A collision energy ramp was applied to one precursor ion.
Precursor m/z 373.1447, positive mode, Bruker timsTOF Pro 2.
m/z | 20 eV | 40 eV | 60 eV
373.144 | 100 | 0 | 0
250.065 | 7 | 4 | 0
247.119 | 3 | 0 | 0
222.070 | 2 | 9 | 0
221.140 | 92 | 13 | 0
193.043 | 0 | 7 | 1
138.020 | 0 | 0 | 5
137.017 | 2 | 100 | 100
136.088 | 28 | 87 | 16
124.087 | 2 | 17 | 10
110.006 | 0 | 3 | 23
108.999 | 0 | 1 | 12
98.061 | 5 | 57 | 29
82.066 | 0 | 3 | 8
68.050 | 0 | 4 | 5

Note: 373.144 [C17H21N6O2S+] is the top peak at low CE, replaced by 137.017 [C6H5N2S+] once the energy is high.
Ionization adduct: [M+H]+. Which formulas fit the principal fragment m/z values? 221.140 C11H17N4O+, 137.017 C6H5N2S+, 136.088 C7H10N3+, 124.087 C6H10N3+, 98.061 C5H8NO+. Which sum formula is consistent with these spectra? C17H20N6O2S. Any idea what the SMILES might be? Cn1c(CN2CCOCC2c2nc(-c3cccs3)no2)nnc1C1CC1. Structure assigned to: 4-[(5-cyclopropyl-4-methyl-4H-1,2,4-triazol-3-yl)methyl]-3-[3-(thiophen-2-yl)-1,2,4-oxadiazol-5-yl]morpholine.
